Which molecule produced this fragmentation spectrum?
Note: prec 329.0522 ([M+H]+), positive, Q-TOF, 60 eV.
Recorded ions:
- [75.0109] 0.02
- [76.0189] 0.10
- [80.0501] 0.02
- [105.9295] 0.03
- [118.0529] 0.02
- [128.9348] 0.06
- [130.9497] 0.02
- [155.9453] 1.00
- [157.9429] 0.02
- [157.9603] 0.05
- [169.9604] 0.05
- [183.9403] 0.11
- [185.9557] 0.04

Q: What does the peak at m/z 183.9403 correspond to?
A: C6H3BrNO+
Q: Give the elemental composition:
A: C13H17BrN2O3
Q: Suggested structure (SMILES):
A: C(=O)(c1cncc(Br)c1)N1CC(OC)CC1COC
